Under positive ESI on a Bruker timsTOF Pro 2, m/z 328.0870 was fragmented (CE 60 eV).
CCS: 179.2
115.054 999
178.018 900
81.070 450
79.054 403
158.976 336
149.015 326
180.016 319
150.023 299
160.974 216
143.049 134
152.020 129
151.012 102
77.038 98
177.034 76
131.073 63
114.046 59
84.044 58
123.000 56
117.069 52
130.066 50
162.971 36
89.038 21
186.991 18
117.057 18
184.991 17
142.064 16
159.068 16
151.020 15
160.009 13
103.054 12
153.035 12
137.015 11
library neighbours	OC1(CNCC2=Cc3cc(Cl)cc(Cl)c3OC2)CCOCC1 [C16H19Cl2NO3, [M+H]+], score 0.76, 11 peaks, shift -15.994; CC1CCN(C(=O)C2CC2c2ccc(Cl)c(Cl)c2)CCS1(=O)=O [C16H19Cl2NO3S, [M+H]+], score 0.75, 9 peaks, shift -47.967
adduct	[M+H]+
formula	C16H19Cl2NO2
diagnostic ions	77.038 = phenyl
smiles	O=C(NC1CCC(O)CC1)C1CC1c1ccc(Cl)cc1Cl
name	2-(2,4-dichlorophenyl)-N-(4-hydroxycyclohexyl)cyclopropane-1-carboxamide
